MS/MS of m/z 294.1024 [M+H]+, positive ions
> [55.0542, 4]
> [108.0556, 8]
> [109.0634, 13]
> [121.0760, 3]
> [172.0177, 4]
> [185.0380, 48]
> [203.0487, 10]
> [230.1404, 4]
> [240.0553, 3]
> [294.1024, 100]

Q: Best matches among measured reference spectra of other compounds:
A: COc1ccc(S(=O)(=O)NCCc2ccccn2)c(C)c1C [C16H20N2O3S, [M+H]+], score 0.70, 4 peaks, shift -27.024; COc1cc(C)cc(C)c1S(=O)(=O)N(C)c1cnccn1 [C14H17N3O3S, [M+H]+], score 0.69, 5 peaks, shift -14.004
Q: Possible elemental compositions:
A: C10H9F2N9 (+0.8 ppm), C12H15N5O2S (+1.6 ppm), C7H10F3N9O (-3.1 ppm); 19 CHNOPSFCl formulas within 5 ppm
Q: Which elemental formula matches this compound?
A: C12H15N5O2S
Q: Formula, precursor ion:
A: C12H16N5O2S+
Q: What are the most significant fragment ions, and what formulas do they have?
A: 185.0380 C7H9N2O2S+, 172.0177 C5H6N3O2S+, 109.0634 C5H7N3+, 108.0556 C5H6N3+, 55.0542 C4H7+
Q: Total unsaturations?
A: 8
Q: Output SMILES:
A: C1CCC1n1cc(S(=O)(=O)N(C)c2cnccn2)cn1
Q: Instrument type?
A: Orbitrap ID-X
Q: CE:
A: NCE 20%
